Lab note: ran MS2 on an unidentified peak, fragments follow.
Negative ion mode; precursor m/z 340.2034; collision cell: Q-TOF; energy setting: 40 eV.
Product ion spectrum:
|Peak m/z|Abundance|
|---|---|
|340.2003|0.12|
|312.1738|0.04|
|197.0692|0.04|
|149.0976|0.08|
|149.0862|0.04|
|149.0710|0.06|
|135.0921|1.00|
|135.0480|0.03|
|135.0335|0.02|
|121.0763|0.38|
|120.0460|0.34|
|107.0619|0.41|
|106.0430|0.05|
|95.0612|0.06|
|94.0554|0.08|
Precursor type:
[M-H]-
Anyone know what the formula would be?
C20H27N3O2
Best-matching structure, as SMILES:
Cc1ncc2n1CC(C(=O)NCc1cccc(OCC(C)C)c1)CC2
